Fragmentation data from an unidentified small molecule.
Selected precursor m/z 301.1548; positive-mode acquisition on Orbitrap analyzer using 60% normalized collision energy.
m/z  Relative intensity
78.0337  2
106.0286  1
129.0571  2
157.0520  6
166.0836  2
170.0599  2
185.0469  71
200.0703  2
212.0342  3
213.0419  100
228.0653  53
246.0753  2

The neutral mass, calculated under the [M+H]+ assumption, is 301.1548 - 1.0073 = 300.1475 Da.
Tolerance 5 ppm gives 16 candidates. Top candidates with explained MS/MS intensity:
C8H22FN6O3P +0.1 ppm, 24%
C17H20N2O3 +0.4 ppm, 97%
C9H22ClFN6O2 -0.5 ppm, 23%
C15H22F2N2S +1.2 ppm, 65%
Discriminating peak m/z 185.0469: C17H20N2O3 explains as C11H7NO2+; C15H22F2N2S has no candidate.
On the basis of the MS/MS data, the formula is C17H20N2O3 (+0.4 ppm; 9 rings and double bonds).
Subformula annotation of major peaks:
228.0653 C13H10NO3+, loss of diethylamine (C4H11N)
213.0419 C12H7NO3+, loss of C5H14N
185.0469 C11H7NO2+, loss of C6H14NO
157.0520 C10H7NO+, loss of C7H14NO2
Fragment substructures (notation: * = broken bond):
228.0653 *C(=O)c1cccnc1Oc1ccccc1OC
213.0419 *Oc1ccccc1Oc1ncccc1C(*)=O
185.0469 *Oc1ccccc1Oc1ncccc1*
Final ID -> CCN(CC)C(=O)c1cccnc1Oc1ccccc1OC | C17H20N2O3
